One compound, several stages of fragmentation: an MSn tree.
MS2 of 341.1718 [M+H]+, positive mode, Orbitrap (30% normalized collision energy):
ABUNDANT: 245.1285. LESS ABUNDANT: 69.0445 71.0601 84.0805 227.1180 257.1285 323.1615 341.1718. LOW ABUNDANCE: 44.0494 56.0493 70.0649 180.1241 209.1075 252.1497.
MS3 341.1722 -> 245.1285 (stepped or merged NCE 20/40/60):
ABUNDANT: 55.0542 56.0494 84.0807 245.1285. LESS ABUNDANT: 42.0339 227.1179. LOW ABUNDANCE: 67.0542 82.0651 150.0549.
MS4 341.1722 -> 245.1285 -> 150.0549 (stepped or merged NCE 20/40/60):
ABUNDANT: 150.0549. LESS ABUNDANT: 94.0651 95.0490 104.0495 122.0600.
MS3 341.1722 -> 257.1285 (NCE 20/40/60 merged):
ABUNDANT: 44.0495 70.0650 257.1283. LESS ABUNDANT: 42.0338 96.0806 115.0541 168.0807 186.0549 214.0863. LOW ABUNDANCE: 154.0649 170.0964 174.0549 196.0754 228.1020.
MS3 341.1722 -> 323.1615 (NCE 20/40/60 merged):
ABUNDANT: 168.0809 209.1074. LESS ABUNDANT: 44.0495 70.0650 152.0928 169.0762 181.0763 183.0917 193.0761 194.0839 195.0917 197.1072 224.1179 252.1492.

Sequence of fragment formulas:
C17H21N6O2+ -(C3H4N4)-> C14H17N2O2+
C17H21N6O2+ -(C2H4N4)-> C15H17N2O2+
C17H21N6O2+ -(H2O)-> C17H19N6O+
Determine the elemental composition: C17H20N6O2
2D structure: Cn1nnc(CN2CCC(c3c[nH]c4ccc(C(=O)O)cc34)CC2)n1
